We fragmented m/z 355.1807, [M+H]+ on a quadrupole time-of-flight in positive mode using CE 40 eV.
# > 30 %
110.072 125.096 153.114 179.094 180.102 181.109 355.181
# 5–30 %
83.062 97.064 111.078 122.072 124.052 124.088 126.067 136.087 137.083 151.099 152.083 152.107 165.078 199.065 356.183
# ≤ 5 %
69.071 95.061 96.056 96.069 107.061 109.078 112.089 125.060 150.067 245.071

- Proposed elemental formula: C16H26N4O3S
- Annotation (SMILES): Cn1cc(N2CCN(S(=O)(=O)CC3(C)CCCCC3)CC2=O)cn1
- Which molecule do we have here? 1-(1-methyl-1H-pyrazol-4-yl)-4-[(1-methylcyclohexyl)methanesulfonyl]piperazin-2-one
